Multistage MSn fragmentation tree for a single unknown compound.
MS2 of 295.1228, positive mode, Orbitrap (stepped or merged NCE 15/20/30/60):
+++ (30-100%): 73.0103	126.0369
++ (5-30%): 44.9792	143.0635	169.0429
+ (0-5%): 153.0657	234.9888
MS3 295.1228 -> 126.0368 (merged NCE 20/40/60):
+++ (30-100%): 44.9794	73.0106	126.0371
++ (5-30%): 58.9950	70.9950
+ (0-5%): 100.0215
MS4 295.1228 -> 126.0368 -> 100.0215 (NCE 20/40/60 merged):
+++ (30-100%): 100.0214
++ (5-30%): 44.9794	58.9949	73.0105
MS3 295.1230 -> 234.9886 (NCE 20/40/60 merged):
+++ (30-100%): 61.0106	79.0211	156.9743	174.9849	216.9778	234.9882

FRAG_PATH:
C13H19N4O2S+ -(C7H11N3O2)-> C6H8NS+ -(C2H2)-> C4H6NS+
- Which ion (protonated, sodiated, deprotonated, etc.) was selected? [M+H]+
- Write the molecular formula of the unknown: C13H18N4O2S
- Can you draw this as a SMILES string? c1(C)cnc(C(C)NC(=O)Nc2c(C)noc2CC)s1
